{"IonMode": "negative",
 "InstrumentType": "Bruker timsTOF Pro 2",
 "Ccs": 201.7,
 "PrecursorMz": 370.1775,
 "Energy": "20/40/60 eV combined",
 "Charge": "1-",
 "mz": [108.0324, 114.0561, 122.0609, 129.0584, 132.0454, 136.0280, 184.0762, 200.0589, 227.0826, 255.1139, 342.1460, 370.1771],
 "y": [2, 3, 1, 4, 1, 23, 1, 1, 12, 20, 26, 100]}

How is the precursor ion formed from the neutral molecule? [M-H]-
Which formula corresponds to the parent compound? C20H25N3O4
Detected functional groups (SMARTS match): amide, alcohol, benzene ring
Putative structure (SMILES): CCC(CO)NC(=O)Cc1ccc(NC(=O)c2coc(C3CCC3)n2)cc1
